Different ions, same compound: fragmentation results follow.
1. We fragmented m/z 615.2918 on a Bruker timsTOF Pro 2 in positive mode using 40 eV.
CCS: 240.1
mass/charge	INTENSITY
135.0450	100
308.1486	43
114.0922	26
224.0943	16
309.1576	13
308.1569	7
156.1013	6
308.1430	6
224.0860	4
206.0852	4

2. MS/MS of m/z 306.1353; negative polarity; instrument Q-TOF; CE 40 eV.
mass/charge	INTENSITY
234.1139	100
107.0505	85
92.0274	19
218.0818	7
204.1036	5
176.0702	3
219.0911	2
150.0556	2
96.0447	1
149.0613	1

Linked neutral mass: 307.1423 from 615.2918 as [2M+H]+, 307.1426 from 306.1353 as [M-H]-
Q: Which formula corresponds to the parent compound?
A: C16H21NO5
Q: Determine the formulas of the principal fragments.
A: from the [2M+H]+ precursor, 308.1486 C16H22NO5+, 224.0943 C11H14NO4+, 156.1013 C8H14NO2+, 135.0450 C8H7O2+, 114.0922 C6H12NO+
Q: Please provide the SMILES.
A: COc1cccc(C(=O)N(CCC(=O)O)C2CCOCC2)c1
